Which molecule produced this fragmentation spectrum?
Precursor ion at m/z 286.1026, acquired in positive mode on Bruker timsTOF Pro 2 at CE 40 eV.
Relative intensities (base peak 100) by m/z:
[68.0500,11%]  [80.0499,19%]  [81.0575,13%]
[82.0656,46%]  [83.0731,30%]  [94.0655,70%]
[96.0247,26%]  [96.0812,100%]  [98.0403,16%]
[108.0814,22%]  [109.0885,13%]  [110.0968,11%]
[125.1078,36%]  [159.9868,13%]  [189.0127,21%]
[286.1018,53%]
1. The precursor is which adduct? [M+H]+
2. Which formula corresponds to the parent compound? C12H16FN3O2S
3. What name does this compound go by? 3-fluoro-5-{octahydro-1H-pyrrolo[3,4-c]pyridine-5-sulfonyl}pyridine
4. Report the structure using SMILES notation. O=S(=O)(c1cncc(F)c1)N1CCC2CNCC2C1
